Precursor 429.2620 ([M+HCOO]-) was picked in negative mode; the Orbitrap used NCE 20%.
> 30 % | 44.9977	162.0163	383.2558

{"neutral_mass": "384.2638", "candidate_formulas": "C21H32N6O (+0.1 ppm), C13H34ClFN10 (-0.7 ppm), C18H33FN6O2 (-2.9 ppm); 14 CHNOPSFCl formulas within 5 ppm", "formula": "C21H32N6O", "fragments": "383.2558 C21H31N6O-", "groups": "methoxy, piperidine, pyrimidine", "smiles": "CCc1cc(N2CCCC(Nc3cc(COC)nc(C(C)(C)C)n3)C2)ncn1"}
